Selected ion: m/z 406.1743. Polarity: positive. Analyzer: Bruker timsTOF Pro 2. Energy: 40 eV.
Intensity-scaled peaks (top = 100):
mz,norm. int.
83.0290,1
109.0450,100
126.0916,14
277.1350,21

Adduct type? [M+H]+. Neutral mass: 405.1664. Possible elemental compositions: C21H22F3N3O2 (+1.5 ppm), C14H29ClFN3O7 (-1.9 ppm), C18H24ClN7O2 (-2.4 ppm); 117 CHNOPSFCl formulas within 10 ppm. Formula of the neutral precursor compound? C21H22F3N3O2. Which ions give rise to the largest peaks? 277.1350 C15H18FN2O2+; 126.0916 C7H12NO+; 109.0450 C7H6F+. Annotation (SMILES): C(NC(=O)CC1CCCN(C(=O)Nc2ccc(F)c(F)c2)C1)c1ccc(F)cc1.
